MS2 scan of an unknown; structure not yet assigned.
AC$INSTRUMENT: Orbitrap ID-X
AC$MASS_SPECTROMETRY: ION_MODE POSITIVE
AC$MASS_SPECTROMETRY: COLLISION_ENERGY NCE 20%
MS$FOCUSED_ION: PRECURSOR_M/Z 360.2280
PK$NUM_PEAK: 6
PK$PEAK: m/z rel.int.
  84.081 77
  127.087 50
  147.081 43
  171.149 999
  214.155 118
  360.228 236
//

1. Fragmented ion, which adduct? [M+H]+
2. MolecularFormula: C20H29N3O3
3. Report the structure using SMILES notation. COc1cccc2c1CCC2NC(=O)N1CCCC1CN1CCOCC1
